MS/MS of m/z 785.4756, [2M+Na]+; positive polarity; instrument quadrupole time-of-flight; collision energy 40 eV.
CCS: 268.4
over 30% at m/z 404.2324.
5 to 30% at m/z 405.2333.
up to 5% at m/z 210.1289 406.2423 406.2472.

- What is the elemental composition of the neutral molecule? C23H31N3O2
- Calculate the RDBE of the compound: 10
- Groups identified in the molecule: alcohol, aniline nitrogen, urea, benzene ring, pyrrolidine
- Enter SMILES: CCN(c1ccccc1)c1ccc(CNC(=O)N2CC(C)C(C)(CO)C2)cc1
